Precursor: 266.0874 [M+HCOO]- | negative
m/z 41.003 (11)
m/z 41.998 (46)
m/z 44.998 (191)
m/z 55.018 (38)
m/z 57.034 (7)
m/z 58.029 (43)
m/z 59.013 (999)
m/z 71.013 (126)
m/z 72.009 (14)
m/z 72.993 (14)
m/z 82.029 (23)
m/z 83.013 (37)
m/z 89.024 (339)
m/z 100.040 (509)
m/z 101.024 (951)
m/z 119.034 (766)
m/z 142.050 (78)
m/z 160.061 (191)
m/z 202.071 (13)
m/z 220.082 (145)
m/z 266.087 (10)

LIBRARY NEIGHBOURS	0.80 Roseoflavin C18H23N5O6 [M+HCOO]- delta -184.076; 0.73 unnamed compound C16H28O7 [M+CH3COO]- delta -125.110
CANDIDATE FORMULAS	C7H10F3N5 (+1.7 ppm), C9H16FNO2S (+2.8 ppm), C8H15NO6 (-3.3 ppm)
FORMULA	C8H15NO6
FRAGMENTS	119.034 C4H7O4-, 101.024 C4H5O3-, 59.013 C2H3O2-
CLASS	Organic oxygen compounds > Organooxygen compounds
SMILES	CC(=O)NC(C=O)C(O)C(O)C(O)CO
REPORTED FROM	Phaseolus vulgaris, Homo sapiens
INSTRUMENT	Orbitrap ID-X
COLLISION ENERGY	merged NCE 15/20/60
